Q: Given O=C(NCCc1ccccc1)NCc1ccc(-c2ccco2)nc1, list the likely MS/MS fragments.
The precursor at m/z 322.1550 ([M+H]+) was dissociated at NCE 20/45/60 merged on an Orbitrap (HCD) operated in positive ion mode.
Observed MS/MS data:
117.0569,14.2 [C8H7N+]
130.0649,13.4 [C9H8N+]
131.0726,5.2 [C9H9N+]
158.0598,8.5 [C10H8NO+]
159.0676,4.4 [C10H9NO+]
173.0709,19.3 [C10H9N2O+]
175.0865,4.8 [C10H11N2O+]
201.0657,100.0 [C11H9N2O2+]
322.1546,81.2 [C19H20N3O2+]
